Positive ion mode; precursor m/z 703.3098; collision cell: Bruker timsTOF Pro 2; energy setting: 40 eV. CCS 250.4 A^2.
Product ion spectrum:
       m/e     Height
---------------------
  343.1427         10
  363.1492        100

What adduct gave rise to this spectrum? [2M+Na]+
Molecular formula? C17H22F2N2O3
